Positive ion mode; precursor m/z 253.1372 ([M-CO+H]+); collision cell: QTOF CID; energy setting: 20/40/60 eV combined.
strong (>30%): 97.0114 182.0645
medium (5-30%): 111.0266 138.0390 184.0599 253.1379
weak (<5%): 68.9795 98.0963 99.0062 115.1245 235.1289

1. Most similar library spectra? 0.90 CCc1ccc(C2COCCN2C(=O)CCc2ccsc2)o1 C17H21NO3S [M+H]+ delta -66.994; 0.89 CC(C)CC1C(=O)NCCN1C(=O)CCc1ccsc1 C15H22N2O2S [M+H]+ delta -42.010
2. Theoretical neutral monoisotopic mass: 280.1245
3. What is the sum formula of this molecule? C14H20N2O2S
4. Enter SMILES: CC(C)C1C(=O)NCCN1C(=O)CCc1ccsc1
5. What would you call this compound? 3-(propan-2-yl)-4-[3-(thiophen-3-yl)propanoyl]piperazin-2-one
